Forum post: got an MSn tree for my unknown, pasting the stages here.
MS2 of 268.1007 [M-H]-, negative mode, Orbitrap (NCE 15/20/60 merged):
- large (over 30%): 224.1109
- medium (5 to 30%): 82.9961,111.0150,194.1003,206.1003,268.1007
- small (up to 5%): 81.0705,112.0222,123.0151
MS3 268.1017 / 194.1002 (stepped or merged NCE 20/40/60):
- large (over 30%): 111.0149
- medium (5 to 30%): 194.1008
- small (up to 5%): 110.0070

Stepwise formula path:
C13H18NO3S-, minus C2H2O3 gives C11H16NS-
Q: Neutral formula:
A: C13H19NO3S
Q: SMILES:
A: O=C(O)c1sccc1CN1CCCCCC1CO
